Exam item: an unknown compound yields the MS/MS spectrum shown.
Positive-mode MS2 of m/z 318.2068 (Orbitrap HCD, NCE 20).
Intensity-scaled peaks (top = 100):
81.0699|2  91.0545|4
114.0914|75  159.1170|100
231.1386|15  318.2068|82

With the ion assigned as [M+H]+, the free molecule has mass 318.2068 - 1.0073 = 317.1995.
Formula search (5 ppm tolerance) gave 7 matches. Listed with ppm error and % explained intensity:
C12H27N7OS -0.8 ppm, 49%
C19H27NO3 +1.4 ppm, 100%
C13H28N5O2P +4.6 ppm, 49%
We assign C19H27NO3, which fits the MS/MS peaks best (+1.4 ppm; RDBE = 7).
Fragment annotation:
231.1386 C15H19O2+, loss of morpholine (C4H9NO)
159.1170 C12H15+, loss of C7H13NO3
114.0914 C6H12NO+, loss of C13H16O2
91.0545 C7H7+, loss of C12H21NO3
Rough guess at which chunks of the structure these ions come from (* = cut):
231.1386 *CCOC(=O)C1(c2ccccc2)CCCCC1
159.1170 *C1(c2ccccc2)CCCCC1
114.0914 *CCN1CCOCC1
Note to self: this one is O=C(OCCN1CCOCC1)C1(c2ccccc2)CCCCC1, C19H27NO3.
Superclass/class: Oxazinanes / Morpholines
